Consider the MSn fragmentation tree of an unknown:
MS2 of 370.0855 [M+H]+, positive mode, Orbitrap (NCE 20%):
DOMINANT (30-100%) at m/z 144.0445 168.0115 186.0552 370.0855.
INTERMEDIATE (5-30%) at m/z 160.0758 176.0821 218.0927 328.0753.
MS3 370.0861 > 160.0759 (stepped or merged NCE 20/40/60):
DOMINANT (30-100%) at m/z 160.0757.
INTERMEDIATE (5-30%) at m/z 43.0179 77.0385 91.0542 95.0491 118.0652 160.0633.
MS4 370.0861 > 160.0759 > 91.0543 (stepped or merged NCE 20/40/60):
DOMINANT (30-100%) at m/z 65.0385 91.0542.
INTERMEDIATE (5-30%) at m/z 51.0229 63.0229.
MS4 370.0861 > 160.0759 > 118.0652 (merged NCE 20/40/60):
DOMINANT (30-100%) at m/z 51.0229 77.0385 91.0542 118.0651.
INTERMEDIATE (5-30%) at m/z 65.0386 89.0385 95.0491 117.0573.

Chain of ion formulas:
C18H16N3O4S+ -(C8H6N2O3S)-> C10H10NO+ -(C2H2O)-> C8H8N+
1. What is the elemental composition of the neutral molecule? C18H15N3O4S
2. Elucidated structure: CC(=NNC(=O)c1c(-c2ccccc2)noc1C)c1ccc(C(=O)O)s1
